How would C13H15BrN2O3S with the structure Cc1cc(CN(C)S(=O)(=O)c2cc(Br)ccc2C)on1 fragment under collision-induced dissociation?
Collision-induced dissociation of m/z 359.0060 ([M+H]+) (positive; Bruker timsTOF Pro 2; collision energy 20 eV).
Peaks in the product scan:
mz,intensity
96.0449,22
125.0716,20
168.9647,22
232.9274,42
266.0182,19
275.9690,51
317.9805,11
359.0067,100
CCS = 177.0
